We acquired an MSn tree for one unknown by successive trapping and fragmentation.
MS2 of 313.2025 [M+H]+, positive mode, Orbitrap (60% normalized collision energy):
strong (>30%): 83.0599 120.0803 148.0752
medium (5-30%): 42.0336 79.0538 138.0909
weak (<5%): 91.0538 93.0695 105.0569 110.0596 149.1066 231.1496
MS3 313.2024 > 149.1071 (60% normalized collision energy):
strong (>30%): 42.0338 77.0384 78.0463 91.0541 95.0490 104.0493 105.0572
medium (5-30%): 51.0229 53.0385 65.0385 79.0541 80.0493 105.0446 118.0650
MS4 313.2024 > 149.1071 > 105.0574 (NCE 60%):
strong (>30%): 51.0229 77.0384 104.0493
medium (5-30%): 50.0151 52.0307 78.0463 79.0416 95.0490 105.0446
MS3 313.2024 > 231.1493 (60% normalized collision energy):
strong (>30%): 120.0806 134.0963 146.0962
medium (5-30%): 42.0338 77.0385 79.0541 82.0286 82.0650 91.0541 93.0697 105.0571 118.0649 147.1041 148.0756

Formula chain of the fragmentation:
C18H25N4O+ -(C9H12N2O)-> C9H13N2+ -(C2H6N)-> C7H7N+
C18H25N4O+ -(C4H6N2)-> C14H19N2O+
formula	C18H24N4O
smiles	N(C)(C)c1cccc(C(=O)N2CCCCC2c2ccnn2C)c1
